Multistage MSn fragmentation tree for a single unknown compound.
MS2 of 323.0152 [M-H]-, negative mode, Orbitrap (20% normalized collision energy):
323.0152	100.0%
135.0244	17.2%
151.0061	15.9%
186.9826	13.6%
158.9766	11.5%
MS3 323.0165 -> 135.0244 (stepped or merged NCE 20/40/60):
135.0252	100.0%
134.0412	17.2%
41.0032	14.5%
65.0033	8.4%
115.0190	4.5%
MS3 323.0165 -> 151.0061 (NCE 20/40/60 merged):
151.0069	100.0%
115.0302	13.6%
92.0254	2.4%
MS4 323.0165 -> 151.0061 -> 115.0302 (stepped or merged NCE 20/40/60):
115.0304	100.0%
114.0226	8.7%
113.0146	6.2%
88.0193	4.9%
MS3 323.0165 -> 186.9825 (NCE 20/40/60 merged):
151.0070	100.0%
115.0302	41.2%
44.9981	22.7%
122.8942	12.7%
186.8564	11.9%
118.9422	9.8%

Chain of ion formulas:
C15H10Cl2FN2O- -(C8H6ClFO)-> C7H4ClN2- -(ClH)-> C7H3N2-
C15H10Cl2FN2O- -(C8H5FO)-> C7H5Cl2N2-
1. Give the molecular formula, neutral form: C15H11Cl2FN2O
2. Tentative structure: O=C(Cc1ccc(F)cc1)NN=Cc1ccc(Cl)cc1Cl
